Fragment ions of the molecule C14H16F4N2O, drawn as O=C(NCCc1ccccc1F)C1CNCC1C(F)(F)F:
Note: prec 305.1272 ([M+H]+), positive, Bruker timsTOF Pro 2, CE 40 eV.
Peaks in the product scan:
mass	RA	Ion
91.036	5.1	C4H5F2+
98.040	9.1	C5H5FN+
103.054	26.7	C8H7+
109.026	6.0	C4H4F3+
118.046	3.1	C5H6F2N+
123.061	100.0	C8H8F+
137.021	19.7	C5H4F3O+
138.053	75.1	C5H7F3N+
140.088	3.3	C8H11FN+
152.088	6.2
154.048	3.4	C5H7F3NO+
166.048	38.1	C6H7F3NO+
276.102	6.8	C13H14F4NO+
